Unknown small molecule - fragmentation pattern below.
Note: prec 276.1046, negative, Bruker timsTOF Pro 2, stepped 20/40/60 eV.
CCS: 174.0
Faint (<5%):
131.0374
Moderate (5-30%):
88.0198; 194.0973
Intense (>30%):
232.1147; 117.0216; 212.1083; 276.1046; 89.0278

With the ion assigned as [M-H]-, the free molecule has mass 276.1046 + 1.0073 = 277.1119.
Got 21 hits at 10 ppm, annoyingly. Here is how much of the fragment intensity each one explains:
C15H16FNO3 +1.6 ppm, 100%
C18H15NO2 +5.8 ppm, 100%
C15H19NO2S -6.4 ppm, 100%
C8H13F2N7O2 +7.2 ppm, 100%
C15H16FNO3 or C18H15NO2? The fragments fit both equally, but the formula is C15H16FNO3 (+1.6 ppm, RDBE 8).
Product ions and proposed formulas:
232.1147 C14H15FNO-, loss of carbon dioxide (CO2)
212.1083 C14H14NO-, loss of CHFO2
194.0973 C14H12N-, loss of CH3FO3
131.0374 C8H5NO-, loss of C7H10FO2
117.0216 C7H3NO-, loss of C8H12FO2
Substructure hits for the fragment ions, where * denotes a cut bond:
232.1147 *c1ccc(C(=O)NCC2(C3CC3)CC2)c(F)c1
212.1083 *c1ccc(C(=O)NCC2(C3CC3)CC2)c(*)c1
This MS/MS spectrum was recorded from O=C(O)c1ccc(C(=O)NCC2(C3CC3)CC2)c(F)c1, which has the formula C15H16FNO3.
